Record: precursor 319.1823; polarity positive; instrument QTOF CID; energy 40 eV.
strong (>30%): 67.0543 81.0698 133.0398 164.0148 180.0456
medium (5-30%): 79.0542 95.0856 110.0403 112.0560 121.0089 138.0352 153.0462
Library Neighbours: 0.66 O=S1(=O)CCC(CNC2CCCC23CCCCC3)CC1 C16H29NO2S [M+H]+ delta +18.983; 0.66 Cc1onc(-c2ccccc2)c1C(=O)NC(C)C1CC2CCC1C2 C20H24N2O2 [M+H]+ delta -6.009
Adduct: [M+H]+
Neutral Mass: 318.1744
Candidate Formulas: C20H27ClO (-0.1 ppm), C18H23FN2O2 (+2.1 ppm), C21H22N2O (+5.7 ppm); 24 CHNOPSFCl formulas within 10 ppm
Formula: C18H23FN2O2
Fragments: 180.0456 C9H7FNO2+; 164.0148 C8H3FNO2+; 138.0352 C7H5FNO+; 133.0398 C7H5N2O+; 112.0560 C6H7FN+; 81.0698 C6H9+; 79.0542 C6H7+; 67.0543 C5H7+
Groups: amide; benzene ring; aryl fluoride
Name: 5-(3,3-dicyclobutylpropanamido)-2-fluorobenzamide
Smiles: NC(=O)c1cc(NC(=O)CC(C2CCC2)C2CCC2)ccc1F
